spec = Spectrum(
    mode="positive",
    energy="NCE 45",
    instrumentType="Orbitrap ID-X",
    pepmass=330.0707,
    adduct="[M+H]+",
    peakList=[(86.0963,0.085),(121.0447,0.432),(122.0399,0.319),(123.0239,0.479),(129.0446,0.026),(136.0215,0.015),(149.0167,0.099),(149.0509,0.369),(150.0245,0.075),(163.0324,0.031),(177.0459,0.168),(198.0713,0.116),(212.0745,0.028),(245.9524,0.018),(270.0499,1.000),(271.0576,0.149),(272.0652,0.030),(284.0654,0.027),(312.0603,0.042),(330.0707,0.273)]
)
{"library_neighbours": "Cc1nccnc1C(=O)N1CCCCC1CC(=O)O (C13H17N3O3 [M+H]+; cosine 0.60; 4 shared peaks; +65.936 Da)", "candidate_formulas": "C16H12FN3O2S (0.0 ppm), C13H16ClF4NS (+1.9 ppm), C11H7N9O4 (+4.0 ppm), C9H15ClF2N5O2P (+4.3 ppm); 39 CHNOPSFCl formulas within 5 ppm", "formula": "C16H12FN3O2S", "fragments": "312.0603 C16H11FN3OS+, 270.0499 C14H9FN3S+", "smiles": "c1(-c2ccc(F)cc2)nnc(SCC(=O)O)n1-c1ccccc1"}
